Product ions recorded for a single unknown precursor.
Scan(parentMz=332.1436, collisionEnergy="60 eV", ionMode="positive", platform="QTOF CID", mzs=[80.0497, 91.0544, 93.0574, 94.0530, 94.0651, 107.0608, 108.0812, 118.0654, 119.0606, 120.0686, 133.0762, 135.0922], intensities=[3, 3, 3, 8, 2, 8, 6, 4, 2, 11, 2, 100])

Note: [M+H]+ assumed; M = 332.1436 - 1.0073 = 331.1363 Da.
10 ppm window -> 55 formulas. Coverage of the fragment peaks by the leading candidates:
C10H21N9S2 +0.6 ppm, 100%
C15H15F2N7 +1.9 ppm, 100%
C17H21N3O2S +2.6 ppm, 100%
C17H21N3O2S and C10H21N9S2 explain the fragments about equally well. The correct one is C17H21N3O2S (+2.6 ppm, RDBE 9).
How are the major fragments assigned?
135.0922 C8H11N2+, loss of C9H11NO2S
120.0686 C7H8N2+, loss of C10H14NO2S
118.0654 C8H8N+, loss of C9H14N2O2S
107.0608 C6H7N2+, loss of C11H15NO2S
94.0530 C5H6N2+, loss of C12H16NO2S
Assign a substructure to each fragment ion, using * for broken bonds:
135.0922 *Cc1cn2c(n1)CCCC2
120.0686 *c1cn2c(n1)CCCC2
The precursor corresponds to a C17H21N3O2S species with structure O=S(=O)(NCc1cn2c(n1)CCCC2)c1ccc2c(c1)CCC2.
